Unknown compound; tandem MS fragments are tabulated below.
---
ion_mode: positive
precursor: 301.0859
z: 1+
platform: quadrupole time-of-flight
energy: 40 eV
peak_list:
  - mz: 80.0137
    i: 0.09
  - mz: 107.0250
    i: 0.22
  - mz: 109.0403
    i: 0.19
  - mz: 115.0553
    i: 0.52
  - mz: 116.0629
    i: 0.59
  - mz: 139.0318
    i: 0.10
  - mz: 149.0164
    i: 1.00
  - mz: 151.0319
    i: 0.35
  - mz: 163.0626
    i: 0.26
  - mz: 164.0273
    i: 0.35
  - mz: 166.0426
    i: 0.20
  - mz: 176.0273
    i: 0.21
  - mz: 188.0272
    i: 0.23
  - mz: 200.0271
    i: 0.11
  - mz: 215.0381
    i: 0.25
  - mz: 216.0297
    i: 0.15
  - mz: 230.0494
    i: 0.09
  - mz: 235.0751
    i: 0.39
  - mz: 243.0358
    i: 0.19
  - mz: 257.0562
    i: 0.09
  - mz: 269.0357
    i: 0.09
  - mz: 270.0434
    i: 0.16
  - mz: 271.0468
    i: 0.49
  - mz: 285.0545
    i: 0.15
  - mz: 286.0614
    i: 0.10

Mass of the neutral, [M+H]+ basis: 301.0859 - 1.0073 = 300.0786 Da
Elemental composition C15H13ClN4O (+2.8 ppm, RDBE 11), picked from 57 formulas within 10 ppm.
Formulas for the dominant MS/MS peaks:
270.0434 C14H9ClN3O+, loss of CH5N
166.0426 C9H9ClN+, loss of C6H5N3O
164.0273 C9H7ClN+, loss of C6H7N3O
151.0319 C9H8Cl+, loss of C6H6N4O
149.0164 C9H6Cl+, loss of C6H8N4O
116.0629 C9H8+, loss of C6H6ClN4O
115.0553 C9H7+, loss of C6H7ClN4O
Annotation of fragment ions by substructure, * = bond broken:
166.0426 *N1CCc2cc(Cl)ccc2C1
164.0273 *N1CCc2cc(Cl)ccc2C1
151.0319 *CCc1cc(Cl)ccc1C*
149.0164 *CCc1cc(Cl)ccc1C*
Output: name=6-chloro-2-{3-methyl-[1,2]oxazolo[5,4-d]pyrimidin-4-yl}-1,2,3,4-tetrahydroisoquinoline; formula=C15H13ClN4O; smiles=Cc1noc2ncnc(N3CCc4cc(Cl)ccc4C3)c12
Positional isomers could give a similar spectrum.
